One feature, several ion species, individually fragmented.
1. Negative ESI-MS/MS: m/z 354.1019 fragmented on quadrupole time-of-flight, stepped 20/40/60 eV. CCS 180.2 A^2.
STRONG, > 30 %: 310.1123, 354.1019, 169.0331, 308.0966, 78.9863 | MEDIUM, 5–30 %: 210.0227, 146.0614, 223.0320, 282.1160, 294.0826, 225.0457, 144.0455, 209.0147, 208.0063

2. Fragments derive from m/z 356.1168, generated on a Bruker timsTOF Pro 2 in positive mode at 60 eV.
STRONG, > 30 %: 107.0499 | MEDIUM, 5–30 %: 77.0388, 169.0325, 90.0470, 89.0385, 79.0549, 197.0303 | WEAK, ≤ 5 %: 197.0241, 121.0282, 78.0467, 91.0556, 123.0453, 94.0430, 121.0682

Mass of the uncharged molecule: 355.1092 from 354.1019 as [M-H]-, 355.1095 from 356.1168 as [M+H]+.
1. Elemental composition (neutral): C16H21NO6S
2. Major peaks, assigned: from the [M-H]- precursor, 310.1123 C15H20NO4S-; 308.0966 C15H18NO4S-; 210.0227 C9H8NO3S-; 169.0331 C8H9O2S-; 78.9863 CH3O2S-
3. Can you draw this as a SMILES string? O=C(O)CN(C(=O)c1cc(S(C)(=O)=O)ccc1C)C1CCOCC1
